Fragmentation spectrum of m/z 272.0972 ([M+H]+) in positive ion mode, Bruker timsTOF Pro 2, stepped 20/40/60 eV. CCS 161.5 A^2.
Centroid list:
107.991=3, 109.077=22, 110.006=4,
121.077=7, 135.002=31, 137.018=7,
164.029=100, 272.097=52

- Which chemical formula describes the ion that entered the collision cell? C13H14N5S+
- What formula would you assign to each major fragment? 164.029 C7H6N3S+, 137.018 C6H5N2S+, 135.002 C6H3N2S+, 121.077 C7H9N2+, 109.077 C6H9N2+
- Best-fit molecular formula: C13H13N5S
- Sum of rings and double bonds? 10
- 2D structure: Cn1cnc2c1CCN(c1ncnc3ccsc13)C2
- Which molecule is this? 1-methyl-5-{thieno[3,2-d]pyrimidin-4-yl}-1H,4H,5H,6H,7H-imidazo[4,5-c]pyridine
